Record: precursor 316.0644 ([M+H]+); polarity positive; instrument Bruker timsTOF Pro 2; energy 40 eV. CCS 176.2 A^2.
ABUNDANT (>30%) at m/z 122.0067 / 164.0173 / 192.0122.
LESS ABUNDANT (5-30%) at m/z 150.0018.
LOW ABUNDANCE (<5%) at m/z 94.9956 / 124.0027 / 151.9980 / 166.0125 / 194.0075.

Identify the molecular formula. C16H13NO4S. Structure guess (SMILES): COc1ccc(OC(=O)c2nc(-c3cccs3)oc2C)cc1.
